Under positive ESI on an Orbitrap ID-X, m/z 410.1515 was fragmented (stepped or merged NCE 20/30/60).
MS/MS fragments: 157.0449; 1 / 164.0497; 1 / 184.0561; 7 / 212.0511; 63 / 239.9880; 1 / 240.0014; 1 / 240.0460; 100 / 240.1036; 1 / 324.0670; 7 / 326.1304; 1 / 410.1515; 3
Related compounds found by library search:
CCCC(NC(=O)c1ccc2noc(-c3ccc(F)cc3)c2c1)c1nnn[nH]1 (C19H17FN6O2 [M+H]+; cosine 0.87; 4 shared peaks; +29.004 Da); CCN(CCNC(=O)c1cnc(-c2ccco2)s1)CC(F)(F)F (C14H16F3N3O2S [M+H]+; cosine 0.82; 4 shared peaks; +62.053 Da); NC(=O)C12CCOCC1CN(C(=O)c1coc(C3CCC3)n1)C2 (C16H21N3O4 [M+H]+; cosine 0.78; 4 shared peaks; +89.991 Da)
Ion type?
[M+H]+
Neutral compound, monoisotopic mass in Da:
409.1438
Give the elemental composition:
C22H20FN3O4
What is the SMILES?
O=C(c1ccc(-c2nc3ccc(F)cc3o2)cc1)N1CCN(C(=O)C2(O)CC2)CC1
